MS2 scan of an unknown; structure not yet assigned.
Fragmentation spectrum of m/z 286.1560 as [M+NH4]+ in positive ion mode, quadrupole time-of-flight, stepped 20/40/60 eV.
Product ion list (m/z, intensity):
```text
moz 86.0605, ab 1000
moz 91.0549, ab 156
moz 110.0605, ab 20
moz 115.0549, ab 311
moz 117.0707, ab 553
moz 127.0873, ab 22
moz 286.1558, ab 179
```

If [M+NH4]+ is correct, the neutral compound is 286.1560 - 18.0338 = 268.1222 Da.
Only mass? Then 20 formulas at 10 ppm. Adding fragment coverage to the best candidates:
C13H17FN2O3 -0.5 ppm, 100%
C9H16N8S +1.2 ppm, 99%
C16H16N2O2 +3.7 ppm, 100%
C9H13FN8O +9.5 ppm, 100%
C11H14F2N6 -9.8 ppm, 99%
Fragment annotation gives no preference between C13H17FN2O3 and C16H16N2O2; C13H17FN2O3 is the formula (-0.5 ppm, RDBE 6).
Fragment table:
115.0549 C6H8FO+, loss of C7H13N3O2
86.0605 C4H8NO+, loss of C9H13FN2O2
The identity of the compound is O=C(c1cc(OC)c(OC)cc1F)N1CCC(N)C1, formula C13H17FN2O3.
